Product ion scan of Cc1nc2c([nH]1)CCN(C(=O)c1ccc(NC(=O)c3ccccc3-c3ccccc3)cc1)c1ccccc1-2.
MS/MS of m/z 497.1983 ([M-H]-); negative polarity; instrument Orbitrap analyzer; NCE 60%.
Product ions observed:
Tall (> 30 %) at m/z 182.0717 [C11H8N3-]	198.1029 [C12H12N3-].
Medium (5–30 %) at m/z 92.0503 [C6H6N-]	116.0503 [C8H6N-]	122.0244	157.0766 [C10H9N2-]	171.0923 [C11H11N2-]	181.0765 [C12H9N2-]	196.0874 [C12H10N3-]	224.0820 [C13H10N3O-]	271.0992 [C17H11N4-]	343.1190 [C20H15N4O2-].
Short (≤ 5 %) at m/z 118.0297 [C7H4NO-]	173.0349 [C9H5N2O2-]	197.0951 [C12H11N3-]	235.0503 [C14H7N2O2-]	316.1080 [C19H14N3O2-].
